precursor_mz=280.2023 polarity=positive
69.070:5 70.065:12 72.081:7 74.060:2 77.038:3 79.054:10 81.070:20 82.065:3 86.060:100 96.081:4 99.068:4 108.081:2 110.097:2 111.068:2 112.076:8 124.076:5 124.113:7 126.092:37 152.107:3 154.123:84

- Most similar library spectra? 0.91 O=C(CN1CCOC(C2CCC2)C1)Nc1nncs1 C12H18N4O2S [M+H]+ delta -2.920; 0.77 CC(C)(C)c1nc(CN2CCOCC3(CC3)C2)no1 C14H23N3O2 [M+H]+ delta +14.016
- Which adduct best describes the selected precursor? [M+H]+
- Molecule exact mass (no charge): 279.1947
- Which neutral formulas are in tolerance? C15H25N3O2 (+1.2 ppm), C14H30ClNO2 (-5.3 ppm), C8H22FN9O (+6.8 ppm); 8 CHNOPSFCl formulas within 10 ppm
- Which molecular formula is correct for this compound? C15H25N3O2
- What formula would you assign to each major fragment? 154.123 C9H16NO+; 126.092 C7H12NO+; 124.113 C8H14N+; 112.076 C6H10NO+; 86.060 C4H8NO+; 81.070 C6H9+; 79.054 C6H7+; 70.065 C4H8N+
- Give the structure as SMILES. CC(C)(C)c1nc(CN2CCOC(C3CCC3)C2)no1
- Instrument: Bruker timsTOF Pro 2
- CE: 40 eV
- Collision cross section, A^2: 174.2
